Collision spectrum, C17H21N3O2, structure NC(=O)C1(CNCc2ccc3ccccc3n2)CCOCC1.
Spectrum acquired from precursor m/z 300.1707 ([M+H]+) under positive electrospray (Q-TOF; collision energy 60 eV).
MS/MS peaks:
115.0545 51
116.0511 20
140.0498 16
142.0656 100
171.0920 3
CCS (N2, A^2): 168.2
